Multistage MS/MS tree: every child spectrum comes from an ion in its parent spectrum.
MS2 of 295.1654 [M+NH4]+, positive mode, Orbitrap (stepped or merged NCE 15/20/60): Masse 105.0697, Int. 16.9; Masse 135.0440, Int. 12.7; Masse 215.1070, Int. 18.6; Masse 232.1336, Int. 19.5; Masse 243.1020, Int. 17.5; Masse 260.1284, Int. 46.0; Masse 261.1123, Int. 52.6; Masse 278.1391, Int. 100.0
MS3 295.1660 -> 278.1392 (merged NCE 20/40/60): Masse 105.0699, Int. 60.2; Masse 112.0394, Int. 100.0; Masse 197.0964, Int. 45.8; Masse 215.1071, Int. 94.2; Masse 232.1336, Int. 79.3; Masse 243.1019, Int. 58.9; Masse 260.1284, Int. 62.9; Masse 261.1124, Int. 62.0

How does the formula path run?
C15H23N2O4+ -(H3N)-> C15H20NO4+
Based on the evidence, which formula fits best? C15H19NO4. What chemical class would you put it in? Terpene lactones. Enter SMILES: CC(=CC(=O)CC12C(=O)OC3(C)CCC1CC32)C(N)=O. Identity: Pinthunamide.
